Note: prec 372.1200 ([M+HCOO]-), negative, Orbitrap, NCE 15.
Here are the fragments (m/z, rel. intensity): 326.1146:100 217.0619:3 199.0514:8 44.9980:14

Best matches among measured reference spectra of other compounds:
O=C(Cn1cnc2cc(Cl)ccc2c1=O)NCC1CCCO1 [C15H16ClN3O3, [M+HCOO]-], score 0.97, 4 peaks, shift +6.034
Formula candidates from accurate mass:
C17H17N3O4 (-0.3 ppm), C9H21N5O6S (+1.7 ppm), C12H18ClN7O2 (+2.3 ppm), C18H13N7 (-4.4 ppm); 24 CHNOPSFCl formulas within 5 ppm
Composition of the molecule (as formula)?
C17H17N3O4
How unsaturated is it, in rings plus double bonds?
11
Tentative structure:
O=C(Cn1cnc2c(oc3ccccc32)c1=O)NC1CCOCC1
